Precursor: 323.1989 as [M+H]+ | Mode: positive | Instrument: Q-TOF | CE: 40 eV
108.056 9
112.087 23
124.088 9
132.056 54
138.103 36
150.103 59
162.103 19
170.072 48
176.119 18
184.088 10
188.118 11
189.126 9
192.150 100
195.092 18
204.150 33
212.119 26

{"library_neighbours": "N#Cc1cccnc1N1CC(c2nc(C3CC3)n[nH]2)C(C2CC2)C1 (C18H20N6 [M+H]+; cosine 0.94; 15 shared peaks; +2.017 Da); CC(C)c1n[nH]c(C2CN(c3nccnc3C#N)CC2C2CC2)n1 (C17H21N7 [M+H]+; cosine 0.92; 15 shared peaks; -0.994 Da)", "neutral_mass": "322.1906", "formula": "C18H22N6", "rdbe": "11", "smiles": "[nH]1nc(C(C)C)nc1C1CN(c2ncccc2C#N)CC1C1CC1", "name": "2-[(3R,4R)-3-cyclopropyl-4-[3-(propan-2-yl)-1H-1,2,4-triazol-5-yl]pyrrolidin-1-yl]pyridine-3-carbonitrile"}
